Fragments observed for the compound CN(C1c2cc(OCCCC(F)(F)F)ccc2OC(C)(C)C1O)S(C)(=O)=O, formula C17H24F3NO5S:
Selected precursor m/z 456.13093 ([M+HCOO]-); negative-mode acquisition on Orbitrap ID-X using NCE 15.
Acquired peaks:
m/z 44.99768 / 100; 78.98534 / 7; 456.12924 / 18
